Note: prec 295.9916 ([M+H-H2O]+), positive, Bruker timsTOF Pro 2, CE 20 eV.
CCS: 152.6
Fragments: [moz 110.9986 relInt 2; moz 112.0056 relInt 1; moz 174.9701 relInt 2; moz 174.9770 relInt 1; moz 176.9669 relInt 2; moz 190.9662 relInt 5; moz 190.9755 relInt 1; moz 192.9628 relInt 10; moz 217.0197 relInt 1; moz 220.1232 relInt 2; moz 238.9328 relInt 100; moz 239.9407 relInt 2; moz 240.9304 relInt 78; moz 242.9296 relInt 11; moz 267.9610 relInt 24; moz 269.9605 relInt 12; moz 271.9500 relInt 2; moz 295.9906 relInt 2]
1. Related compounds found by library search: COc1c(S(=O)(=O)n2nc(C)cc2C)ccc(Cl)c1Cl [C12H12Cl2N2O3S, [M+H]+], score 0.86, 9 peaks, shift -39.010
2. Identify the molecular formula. C10H13Cl2NO4S
3. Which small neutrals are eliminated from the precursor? C2H4 (ethylene) to 267.9610
4. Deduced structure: COc1c(S(=O)(=O)NCC(C)O)ccc(Cl)c1Cl
